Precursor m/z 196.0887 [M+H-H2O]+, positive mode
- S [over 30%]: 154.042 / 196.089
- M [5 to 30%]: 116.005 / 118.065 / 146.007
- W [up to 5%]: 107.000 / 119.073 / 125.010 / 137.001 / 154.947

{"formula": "C11H16ClNO", "smiles": "CC(C)NCC(O)c1ccccc1Cl", "name": "Clorprenaline", "instrument": "Orbitrap ID-X", "collision_energy": "20% (normalized)"}
